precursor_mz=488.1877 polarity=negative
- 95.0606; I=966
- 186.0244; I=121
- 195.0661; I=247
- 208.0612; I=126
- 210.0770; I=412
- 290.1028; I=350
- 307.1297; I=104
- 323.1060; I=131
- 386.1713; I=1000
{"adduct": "[M-H]-", "candidate_formulas": "C25H27N7O2S (+0.6 ppm), C22H33F6NS2 (-1.8 ppm), C21H33Cl2F4N3O (+2.6 ppm), C22H25F2N7O4 (+2.8 ppm); 120 CHNOPSFCl formulas within 5 ppm", "formula": "C25H27N7O2S", "rdbe": "16", "smiles": "CCC(Sc1nc2ccccc2c2nc(CCn3nc(C)cc3C)nn12)C(=O)NCc1ccco1", "instrument": "Orbitrap ID-X", "collision_energy": "merged NCE 20/30/60"}
